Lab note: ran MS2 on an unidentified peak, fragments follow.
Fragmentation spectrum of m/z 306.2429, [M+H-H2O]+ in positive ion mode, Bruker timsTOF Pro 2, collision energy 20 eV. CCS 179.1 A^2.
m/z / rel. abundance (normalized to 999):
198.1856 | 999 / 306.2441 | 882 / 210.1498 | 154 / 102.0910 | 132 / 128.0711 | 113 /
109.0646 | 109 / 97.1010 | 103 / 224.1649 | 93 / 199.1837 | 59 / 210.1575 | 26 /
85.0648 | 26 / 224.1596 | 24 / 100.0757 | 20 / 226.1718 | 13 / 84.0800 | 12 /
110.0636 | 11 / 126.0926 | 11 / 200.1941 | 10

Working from [M+H-H2O]+: M = 306.2429 + 17.0033 = 323.2462 Da.
We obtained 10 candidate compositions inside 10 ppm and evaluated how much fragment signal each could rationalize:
C19H33NO3 +0.4 ppm, 92%
C12H33N7OS -1.7 ppm, 81%
C13H34N5O2P +3.6 ppm, 87%
C15H29N7O +8.8 ppm, 81%
With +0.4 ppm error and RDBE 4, C19H33NO3 fits the fragments better than the alternatives.
Can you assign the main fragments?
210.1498 C12H20NO2+, loss of C7H12
198.1856 C12H24NO+, loss of C7H8O
128.0711 C6H10NO2+, loss of C13H22
109.0646 C7H9O+, loss of C12H23NO
102.0910 C5H12NO+, loss of C14H20O
Structure: CC1CCC(N(CC2CCCO2)C(=O)CC2(O)CCCC2)CC1 (C19H33NO3).
